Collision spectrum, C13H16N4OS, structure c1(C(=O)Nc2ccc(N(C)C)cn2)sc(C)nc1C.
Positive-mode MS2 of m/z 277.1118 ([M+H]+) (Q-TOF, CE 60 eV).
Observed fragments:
strong (>30%): 70.9961 79.0427 [C5H5N+] 106.0531 [C6H6N2+] 112.0223 [C5H6NS+]
medium (5-30%): 77.0401 78.0353 [C5H4N+] 80.0380 81.0584 93.0583 94.0657 95.0609 [C5H7N2+] 105.0455 [C6H5N2+] 114.0381 [C5H8NS+] 121.0765 [C7H9N2+] 136.0875 [C7H10N3+] 140.0171 [C6H6NOS+]
